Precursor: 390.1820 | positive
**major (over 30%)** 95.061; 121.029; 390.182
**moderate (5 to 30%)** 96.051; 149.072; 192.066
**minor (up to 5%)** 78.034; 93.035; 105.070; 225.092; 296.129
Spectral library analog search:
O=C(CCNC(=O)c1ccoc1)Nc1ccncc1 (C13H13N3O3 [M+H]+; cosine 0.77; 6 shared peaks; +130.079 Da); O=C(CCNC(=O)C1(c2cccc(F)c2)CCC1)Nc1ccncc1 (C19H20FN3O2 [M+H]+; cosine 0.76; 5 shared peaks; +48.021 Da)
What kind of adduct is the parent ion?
[M+H]+
Formulas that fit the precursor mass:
C23H23N3O3 (+2.0 ppm), C20H24F5NO (-7.9 ppm), C20H25ClFN5 (-9.1 ppm); 92 CHNOPSFCl formulas within 10 ppm
What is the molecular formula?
C23H23N3O3
Which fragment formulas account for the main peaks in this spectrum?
296.129 C18H18NO3+, 192.066 C10H10NO3+, 149.072 C8H9N2O+, 121.029 C7H5O2+, 95.061 C5H7N2+
Which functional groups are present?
amide; benzene ring; pyridine
Structure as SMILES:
CC(Oc1ccc(C(=O)NCCC(=O)Nc2ccncc2)cc1)c1ccccc1
MS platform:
Bruker timsTOF Pro 2
Collision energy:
20/40/60 eV combined
Collision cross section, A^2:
201.5
